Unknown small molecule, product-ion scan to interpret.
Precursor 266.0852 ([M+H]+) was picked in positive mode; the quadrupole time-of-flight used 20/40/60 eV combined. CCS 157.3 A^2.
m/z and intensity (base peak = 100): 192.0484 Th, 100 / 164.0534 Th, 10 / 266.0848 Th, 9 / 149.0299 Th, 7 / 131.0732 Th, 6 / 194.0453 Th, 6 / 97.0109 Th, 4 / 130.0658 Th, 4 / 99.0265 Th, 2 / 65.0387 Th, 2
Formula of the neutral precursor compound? C13H15NO3S. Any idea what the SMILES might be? c1sc(-c2ccco2)nc1C(C)(C)C(=O)OCC.
